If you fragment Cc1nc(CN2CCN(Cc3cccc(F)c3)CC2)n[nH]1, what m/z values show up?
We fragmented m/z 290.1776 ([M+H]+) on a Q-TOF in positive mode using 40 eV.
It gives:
207.1298 = 0.62 (C12H16FN2+), 176.0863 = 0.08 (C11H11FN+), 164.0880 = 0.51 (C10H11FN+), 147.0811 = 0.03 (C8H9N3+), 135.0617 = 0.06 (C9H8F+), 109.0449 = 1.00 (C7H6F+), 98.0842 = 0.43 (C5H10N2+), 95.0607 = 0.03 (C5H7N2+)
